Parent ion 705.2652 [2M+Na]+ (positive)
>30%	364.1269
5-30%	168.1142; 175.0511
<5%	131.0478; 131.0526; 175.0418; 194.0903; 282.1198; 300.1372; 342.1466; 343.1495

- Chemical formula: C18H19N3O4
- Connectivity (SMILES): Cc1nc(C2CCCN(C(=O)C3Cc4ccccc4C(=O)O3)C2)no1
- Compound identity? 3-[3-(5-methyl-1,2,4-oxadiazol-3-yl)piperidine-1-carbonyl]-3,4-dihydro-1H-2-benzopyran-1-one
- Instrument: Bruker timsTOF Pro 2
- CE: 60 eV
- CCS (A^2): 254.2
